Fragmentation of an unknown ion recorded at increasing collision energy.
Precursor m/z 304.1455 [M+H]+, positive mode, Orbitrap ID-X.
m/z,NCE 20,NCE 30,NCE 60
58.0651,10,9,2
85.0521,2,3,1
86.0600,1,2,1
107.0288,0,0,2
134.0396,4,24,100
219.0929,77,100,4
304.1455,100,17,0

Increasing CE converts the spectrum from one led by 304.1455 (C16H19FN3O2+) to one led by 134.0396 (C8H5FN+).
fragments: 219.0929 C12H12FN2O+; 134.0396 C8H5FN+; 58.0651 C3H8N+
formula: C16H18FN3O2
smiles: N#Cc1ccc(CN2CCOC(C(=O)NC3CC3)C2)c(F)c1
